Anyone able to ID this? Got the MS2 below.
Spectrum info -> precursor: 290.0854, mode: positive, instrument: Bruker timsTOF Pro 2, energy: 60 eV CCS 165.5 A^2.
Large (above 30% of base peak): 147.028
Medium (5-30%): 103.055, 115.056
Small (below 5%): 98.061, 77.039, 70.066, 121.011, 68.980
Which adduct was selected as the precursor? [M+H]+
What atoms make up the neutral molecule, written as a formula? C15H15NO3S
Structure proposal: s1cc(CC(=O)N2CCC(C(=O)O)C2)c2ccccc12
